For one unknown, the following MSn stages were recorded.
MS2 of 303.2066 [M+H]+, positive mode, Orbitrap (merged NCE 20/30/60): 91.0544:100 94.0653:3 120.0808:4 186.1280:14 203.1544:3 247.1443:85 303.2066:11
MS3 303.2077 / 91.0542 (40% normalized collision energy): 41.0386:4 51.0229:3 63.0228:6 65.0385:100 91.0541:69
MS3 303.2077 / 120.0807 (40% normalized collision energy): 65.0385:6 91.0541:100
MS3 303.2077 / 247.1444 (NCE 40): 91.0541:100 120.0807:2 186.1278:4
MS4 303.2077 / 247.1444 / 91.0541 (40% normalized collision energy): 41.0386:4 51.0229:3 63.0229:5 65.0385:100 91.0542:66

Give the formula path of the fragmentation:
C18H27N2O2+, minus C11H20N2O2 gives C7H7+
C18H27N2O2+, minus C10H17NO2 gives C8H10N+
C18H27N2O2+, minus C4H8 gives C14H19N2O2+, minus C7H12N2O2 gives C7H7+
FORMULA: C18H26N2O2
SMILES: CC(C)(C)OC(=O)NC1CN(Cc2ccccc2)CC12CC2
